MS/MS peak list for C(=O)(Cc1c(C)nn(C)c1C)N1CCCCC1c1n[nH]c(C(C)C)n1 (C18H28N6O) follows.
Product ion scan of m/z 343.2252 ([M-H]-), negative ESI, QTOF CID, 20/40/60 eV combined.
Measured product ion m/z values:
strong (>30%): 297.143 296.140 193.145 [C10H17N4-]
medium (5-30%): 169.078 343.223 [C18H27N6O-] 155.061
weak (<5%): 253.154 252.149 298.154 [C15H18N6O-]
CCS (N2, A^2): 193.8
